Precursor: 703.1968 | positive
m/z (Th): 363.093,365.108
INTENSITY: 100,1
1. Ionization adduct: [2M+Na]+
2. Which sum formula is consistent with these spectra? C16H15F3N2O3
3. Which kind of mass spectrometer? Bruker timsTOF Pro 2
4. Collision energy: 20 eV
5. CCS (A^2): 260.1
